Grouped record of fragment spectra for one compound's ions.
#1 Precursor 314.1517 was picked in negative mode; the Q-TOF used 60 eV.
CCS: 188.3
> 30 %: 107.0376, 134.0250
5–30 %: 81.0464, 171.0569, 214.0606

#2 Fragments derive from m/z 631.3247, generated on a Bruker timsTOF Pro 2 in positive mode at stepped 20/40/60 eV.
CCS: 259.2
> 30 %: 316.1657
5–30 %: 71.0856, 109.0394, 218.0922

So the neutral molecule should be 315.1590 from 314.1517 as [M-H]-; 315.1587 from 631.3247 as [2M+H]+.
Q: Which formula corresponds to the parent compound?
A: C17H21N3O3
Q: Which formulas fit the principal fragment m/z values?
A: from the [M-H]- precursor, 214.0606 C11H8N3O2-, 171.0569 C10H7N2O-, 134.0250 C7H4NO2-, 107.0376 C6H5NO-, 81.0464 C4H5N2-
Q: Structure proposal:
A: CCC(CC)C(=O)Oc1ccc(NC(=O)c2cnn(C)c2)cc1
